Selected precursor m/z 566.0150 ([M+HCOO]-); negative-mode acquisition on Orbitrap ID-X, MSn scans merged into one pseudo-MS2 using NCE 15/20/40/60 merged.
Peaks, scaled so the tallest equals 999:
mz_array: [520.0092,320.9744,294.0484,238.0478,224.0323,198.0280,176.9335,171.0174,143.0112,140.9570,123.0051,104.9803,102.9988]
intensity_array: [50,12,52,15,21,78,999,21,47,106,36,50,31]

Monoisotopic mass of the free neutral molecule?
521.0191
Formula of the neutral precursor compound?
C20H16Cl2F3N3O4S
Q: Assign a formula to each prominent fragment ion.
198.0280 C8H3F3N3-, 176.9335 C6H3Cl2S-, 140.9570 C6H2ClS-, 104.9803 C6HS-
To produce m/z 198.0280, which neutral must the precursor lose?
C13H14Cl2O6S
Present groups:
alcohol, thioether, benzene ring, aryl fluoride, aryl chloride
In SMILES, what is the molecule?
c1(Cl)cc(SC2OC(CO)C(O)C(n3cc(-c4cc(F)c(F)c(F)c4)nn3)C2O)ccc1Cl
